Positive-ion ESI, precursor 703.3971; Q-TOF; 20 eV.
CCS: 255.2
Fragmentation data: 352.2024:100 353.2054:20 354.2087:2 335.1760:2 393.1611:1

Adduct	[2M+H]+
Formula	C21H25N3O2
Fragments	352.2024 C21H26N3O2+
Groups	amide; urea; benzene ring; piperidine
Name	3-benzyl-N-[(3-carbamoylphenyl)methyl]piperidine-1-carboxamide
Smiles	NC(=O)c1cccc(CNC(=O)N2CCCC(Cc3ccccc3)C2)c1
